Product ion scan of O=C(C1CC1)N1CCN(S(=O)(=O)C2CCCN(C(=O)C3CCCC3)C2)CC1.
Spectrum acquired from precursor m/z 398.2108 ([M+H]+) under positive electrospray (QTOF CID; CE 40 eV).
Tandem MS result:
69.0698  11
84.0807  100
87.0920  3
97.0652  3
155.1184  11
180.1387  16
234.1275  8
302.1529  10
330.1841  2
CCS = 188.9
